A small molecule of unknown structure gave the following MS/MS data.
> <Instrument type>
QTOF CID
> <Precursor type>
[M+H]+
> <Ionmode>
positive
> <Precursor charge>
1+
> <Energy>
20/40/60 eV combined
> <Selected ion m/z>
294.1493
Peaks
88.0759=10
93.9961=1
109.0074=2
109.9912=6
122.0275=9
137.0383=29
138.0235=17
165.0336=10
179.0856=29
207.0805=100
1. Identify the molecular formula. C11H23N3O4S
2. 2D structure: CCN(CC(=O)NC(C)C)S(=O)(=O)N1CCOCC1
